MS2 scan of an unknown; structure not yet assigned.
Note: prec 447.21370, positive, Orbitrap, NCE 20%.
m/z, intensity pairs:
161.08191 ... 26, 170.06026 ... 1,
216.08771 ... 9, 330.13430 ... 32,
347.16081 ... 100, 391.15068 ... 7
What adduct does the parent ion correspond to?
[M+H]+
Identify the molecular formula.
C24H26N6O3
What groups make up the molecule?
amide, carbamate, benzene ring, indole, pyrimidine
Enter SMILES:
CC(C)(C)OC(=O)NC(Cc1c[nH]c2ccccc12)C(=O)NNc1ncnc2ccccc12
